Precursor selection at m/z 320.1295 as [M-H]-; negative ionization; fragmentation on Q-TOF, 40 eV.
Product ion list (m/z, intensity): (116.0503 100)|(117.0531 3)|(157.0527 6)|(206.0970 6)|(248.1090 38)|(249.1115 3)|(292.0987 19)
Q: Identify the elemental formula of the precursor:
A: C20H18NO3-
Q: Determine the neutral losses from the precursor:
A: C2H4 (ethylene) to 292.0987
Q: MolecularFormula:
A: C20H19NO3
Q: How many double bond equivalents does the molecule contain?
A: 12
Q: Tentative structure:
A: O=C(O)c1ccc(CCC(=O)N2C3CCC2c2ccccc23)cc1
